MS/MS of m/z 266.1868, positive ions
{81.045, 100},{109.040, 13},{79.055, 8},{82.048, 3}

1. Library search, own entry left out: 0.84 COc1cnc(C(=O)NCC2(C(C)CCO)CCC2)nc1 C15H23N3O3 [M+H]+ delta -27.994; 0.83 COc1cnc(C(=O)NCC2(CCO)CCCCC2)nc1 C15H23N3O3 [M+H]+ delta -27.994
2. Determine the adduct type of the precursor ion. [M+H]+
3. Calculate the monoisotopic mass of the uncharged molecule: 265.1790
4. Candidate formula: C14H23N3O2
5. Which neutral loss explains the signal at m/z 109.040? C9H19NO
6. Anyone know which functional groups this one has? amide; alcohol; pyrazole
7. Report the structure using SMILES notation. CC(CO)(NC(=O)Cc1ccn[nH]1)C1CCCCC1
8. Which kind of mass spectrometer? Bruker timsTOF Pro 2
9. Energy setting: 60 eV
10. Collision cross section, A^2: 163.2
